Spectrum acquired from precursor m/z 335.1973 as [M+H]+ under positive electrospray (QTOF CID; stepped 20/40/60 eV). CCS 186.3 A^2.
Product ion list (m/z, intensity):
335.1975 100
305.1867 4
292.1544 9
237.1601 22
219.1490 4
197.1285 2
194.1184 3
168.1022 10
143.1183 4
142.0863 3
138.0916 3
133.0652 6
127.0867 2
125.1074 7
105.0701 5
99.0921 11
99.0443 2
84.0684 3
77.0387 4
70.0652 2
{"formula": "C18H26N2O4", "smiles": "O=C(C1CCOC1)N1CCN(CC(O)COc2ccccc2)CC1"}
